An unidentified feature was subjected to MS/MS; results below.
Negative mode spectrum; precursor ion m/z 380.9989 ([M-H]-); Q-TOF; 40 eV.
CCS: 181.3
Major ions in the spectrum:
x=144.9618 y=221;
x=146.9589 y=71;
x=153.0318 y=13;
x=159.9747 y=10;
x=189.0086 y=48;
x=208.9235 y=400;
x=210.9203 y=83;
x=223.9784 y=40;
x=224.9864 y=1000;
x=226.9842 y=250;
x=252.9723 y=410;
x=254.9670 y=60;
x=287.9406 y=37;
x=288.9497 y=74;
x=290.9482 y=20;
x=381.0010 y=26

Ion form [M-H]-; neutral M computed as 380.9989 + 1.0073 = 382.0062.
Formula: C15H12Cl2N4O2S, +1.0 ppm, RDBE 11 (one of 207 candidates at 10 ppm).
Fragment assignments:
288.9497 C9H5Cl2N3O2S-, loss of C6H6N
287.9406 C9H4Cl2N3O2S-, loss of C6H7N
208.9235 C6H3Cl2O2S-, loss of C9H8N4
144.9618 C6H3Cl2-, loss of C9H8N4O2S
Substructure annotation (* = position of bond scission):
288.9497 *n1ccc(NS(=O)(=O)c2cc(Cl)cc(Cl)c2)n1
287.9406 *n1ccc(NS(=O)(=O)c2cc(Cl)cc(Cl)c2)n1
208.9235 *S(=O)(=O)c1cc(Cl)cc(Cl)c1
144.9618 *c1cc(Cl)cc(Cl)c1
Taken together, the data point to 3,5-dichloro-N-{1-[(pyridin-2-yl)methyl]-1H-pyrazol-3-yl}benzene-1-sulfonamide (C15H12Cl2N4O2S; c1cc(NS(=O)(=O)c2cc(Cl)cc(Cl)c2)nn1Cc1ccccn1).
A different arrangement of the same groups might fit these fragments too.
